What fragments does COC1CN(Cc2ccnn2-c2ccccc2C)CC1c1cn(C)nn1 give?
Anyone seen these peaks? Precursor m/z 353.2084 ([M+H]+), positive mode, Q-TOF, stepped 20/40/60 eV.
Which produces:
(115.0551,2.2) (117.0654,6.6) (127.0550,4.0) (129.0586,8.2) (130.0657,6.7) (131.0735,4.2) (143.0736,5.6) (144.0816,25.9) (154.0657,4.9) (155.0623,5.3) (156.0690,25.4) (170.0845,3.2) (171.0926,100.0) (173.1080,3.2) (181.1093,2.5) (353.2088,67.3)
Collision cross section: 181.5
